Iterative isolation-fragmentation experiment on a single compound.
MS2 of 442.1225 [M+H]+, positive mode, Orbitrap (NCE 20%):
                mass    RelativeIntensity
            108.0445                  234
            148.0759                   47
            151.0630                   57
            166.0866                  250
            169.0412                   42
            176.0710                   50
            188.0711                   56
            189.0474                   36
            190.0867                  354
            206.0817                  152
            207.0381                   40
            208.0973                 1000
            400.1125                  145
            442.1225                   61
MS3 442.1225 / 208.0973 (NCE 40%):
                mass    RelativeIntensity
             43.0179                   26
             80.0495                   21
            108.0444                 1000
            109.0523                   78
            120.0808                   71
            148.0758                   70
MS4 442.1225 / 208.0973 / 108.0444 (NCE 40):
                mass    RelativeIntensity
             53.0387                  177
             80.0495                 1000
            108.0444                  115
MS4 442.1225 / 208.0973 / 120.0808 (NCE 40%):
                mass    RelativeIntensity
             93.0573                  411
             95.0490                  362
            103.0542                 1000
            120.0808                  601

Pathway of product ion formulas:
C19H19F3N3O6+, minus C8H5F3N2O3 gives C11H14NO3+, minus C5H8O2 gives C6H6NO+
C19H19F3N3O6+, minus C8H5F3N2O3 gives C11H14NO3+, minus C3H4O3 gives C8H10N+
1. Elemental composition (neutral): C19H18F3N3O6
2. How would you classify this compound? Anilides
3. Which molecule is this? Andarine
4. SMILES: CC(=O)Nc1ccc(OCC(C)(O)C(=O)Nc2ccc([N+](=O)[O-])c(C(F)(F)F)c2)cc1
